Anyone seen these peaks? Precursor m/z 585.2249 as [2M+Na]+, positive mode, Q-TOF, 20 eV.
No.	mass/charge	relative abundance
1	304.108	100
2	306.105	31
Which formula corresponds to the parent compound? C15H20ClNO2.
